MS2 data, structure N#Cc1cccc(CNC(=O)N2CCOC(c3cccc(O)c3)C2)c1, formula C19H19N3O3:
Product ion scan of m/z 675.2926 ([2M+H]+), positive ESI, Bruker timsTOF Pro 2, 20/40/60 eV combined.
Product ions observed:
Large, over 30%	338.1507; 180.1034
Medium, 5 to 30%	205.0991
Small, up to 5%	320.1411; 206.0824
CCS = 241.8
